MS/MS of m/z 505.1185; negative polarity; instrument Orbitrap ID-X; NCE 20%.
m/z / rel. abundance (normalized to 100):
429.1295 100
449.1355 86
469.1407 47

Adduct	[M+Cl]-
Formula	C23H21F3N6S
Fragments	469.1407 C23H20F3N6S-, 449.1355 C23H19F2N6S-, 429.1295 C23H18FN6S-
Smiles	N#Cc1cc2cc(CN3CCC(Nc4ncnc5sc(CC(F)(F)F)cc45)CC3)ccc2[nH]1
